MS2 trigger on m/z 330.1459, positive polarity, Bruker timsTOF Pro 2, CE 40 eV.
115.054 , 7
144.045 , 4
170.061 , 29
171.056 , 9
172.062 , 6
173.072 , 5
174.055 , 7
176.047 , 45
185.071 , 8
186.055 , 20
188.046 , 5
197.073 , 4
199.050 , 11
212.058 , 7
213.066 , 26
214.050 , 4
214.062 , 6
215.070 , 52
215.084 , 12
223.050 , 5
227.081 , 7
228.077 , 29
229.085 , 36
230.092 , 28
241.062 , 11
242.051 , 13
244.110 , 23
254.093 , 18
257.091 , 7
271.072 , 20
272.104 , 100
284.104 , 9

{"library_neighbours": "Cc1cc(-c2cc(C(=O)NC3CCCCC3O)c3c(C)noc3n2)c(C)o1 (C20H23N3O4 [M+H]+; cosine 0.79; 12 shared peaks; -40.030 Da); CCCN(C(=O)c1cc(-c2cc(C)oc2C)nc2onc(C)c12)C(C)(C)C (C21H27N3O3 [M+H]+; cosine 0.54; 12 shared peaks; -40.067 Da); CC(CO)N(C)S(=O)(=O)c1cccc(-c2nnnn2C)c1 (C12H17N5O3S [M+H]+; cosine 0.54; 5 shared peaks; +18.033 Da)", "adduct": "[M+H]+", "formula": "C17H19N3O4", "fragments": "272.104 C14H14N3O3+, 228.077 C12H10N3O2+, 176.047 C8H6N3O2+", "smiles": "c12c(C(=O)NCCCO)cc(-c3cc(C)oc3C)nc1onc2C"}
